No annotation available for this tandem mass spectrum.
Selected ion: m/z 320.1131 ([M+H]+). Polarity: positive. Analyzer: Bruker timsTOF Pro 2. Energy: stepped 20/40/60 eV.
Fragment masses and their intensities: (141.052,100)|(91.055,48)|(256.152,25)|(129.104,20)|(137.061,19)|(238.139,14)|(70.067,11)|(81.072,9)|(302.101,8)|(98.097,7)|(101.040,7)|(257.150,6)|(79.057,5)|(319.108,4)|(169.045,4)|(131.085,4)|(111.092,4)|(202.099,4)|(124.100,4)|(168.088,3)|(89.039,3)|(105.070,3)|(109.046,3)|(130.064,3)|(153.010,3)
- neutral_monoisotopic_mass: 319.1054
- Formula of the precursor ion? C14H20F2NO3S+
- Which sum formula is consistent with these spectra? C14H19F2NO3S
- How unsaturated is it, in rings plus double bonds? 5
- What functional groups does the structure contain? alcohol, sulfonamide, benzene ring
- Identify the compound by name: 1-[4-(difluoromethyl)phenyl]-N-[(1R,2R)-2-hydroxycyclohexyl]methanesulfonamide
- Connectivity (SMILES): O=S(=O)(Cc1ccc(C(F)F)cc1)NC1CCCCC1O
